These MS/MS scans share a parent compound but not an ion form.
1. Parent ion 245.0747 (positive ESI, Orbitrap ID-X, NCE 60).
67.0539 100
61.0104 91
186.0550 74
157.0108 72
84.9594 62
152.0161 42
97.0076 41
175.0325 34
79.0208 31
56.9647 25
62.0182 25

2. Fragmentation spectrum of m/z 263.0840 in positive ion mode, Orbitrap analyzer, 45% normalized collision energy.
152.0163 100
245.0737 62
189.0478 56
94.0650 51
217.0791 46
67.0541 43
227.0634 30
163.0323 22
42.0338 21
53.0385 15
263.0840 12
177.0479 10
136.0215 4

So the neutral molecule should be 262.0780 from 245.0747 as [M+H-H2O]+; 262.0767 from 263.0840 as [M+H]+.
What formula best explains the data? C13H14N2O2S. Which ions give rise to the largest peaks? from the [M+H]+ precursor, 245.0737 C13H13N2OS+; 217.0791 C12H13N2S+; 189.0478 C10H9N2S+; 94.0650 C6H8N+; 67.0541 C5H7+. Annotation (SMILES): O=C(O)C1CCCN(c2nc3ccccc3s2)C1.
